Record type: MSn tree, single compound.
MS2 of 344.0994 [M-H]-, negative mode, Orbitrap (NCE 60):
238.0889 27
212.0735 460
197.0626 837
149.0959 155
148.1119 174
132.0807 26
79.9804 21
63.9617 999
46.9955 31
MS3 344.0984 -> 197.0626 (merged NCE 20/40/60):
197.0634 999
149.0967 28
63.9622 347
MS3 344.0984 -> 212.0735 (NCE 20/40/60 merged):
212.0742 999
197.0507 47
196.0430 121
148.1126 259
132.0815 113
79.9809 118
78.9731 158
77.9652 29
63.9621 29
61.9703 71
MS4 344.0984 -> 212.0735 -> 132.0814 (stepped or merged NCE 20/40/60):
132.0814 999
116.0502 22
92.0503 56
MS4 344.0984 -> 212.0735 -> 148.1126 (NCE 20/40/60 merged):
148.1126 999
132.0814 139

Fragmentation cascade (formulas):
C15H22NO4S2- -(C5H9NO2S)-> C10H13O2S-
C15H22NO4S2- -(C5H8O2S)-> C10H14NO2S-
{"formula": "C15H23NO4S2", "smiles": "CSCCC(NS(=O)(=O)c1ccc(C(C)(C)C)cc1)C(=O)O"}
